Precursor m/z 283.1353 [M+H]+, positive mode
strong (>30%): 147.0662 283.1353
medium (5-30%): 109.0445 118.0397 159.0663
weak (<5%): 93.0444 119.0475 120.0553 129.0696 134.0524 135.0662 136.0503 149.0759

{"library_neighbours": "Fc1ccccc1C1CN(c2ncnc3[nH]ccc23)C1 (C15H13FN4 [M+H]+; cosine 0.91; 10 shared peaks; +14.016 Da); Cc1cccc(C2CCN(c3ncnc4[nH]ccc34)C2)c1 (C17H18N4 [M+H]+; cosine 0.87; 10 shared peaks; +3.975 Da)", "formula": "C16H15FN4", "fragments": "159.0663 C8H7N4+, 147.0662 C7H7N4+, 118.0397 C6H4N3+, 109.0445 C7H6F+", "rdbe": "11", "groups": "benzene ring, pyrrolidine, pyrimidine, aryl fluoride", "smiles": "Fc1ccccc1C1CCN(c2ncnc3[nH]ccc23)C1", "instrument": "Orbitrap ID-X", "collision_energy": "NCE 20/60 merged"}
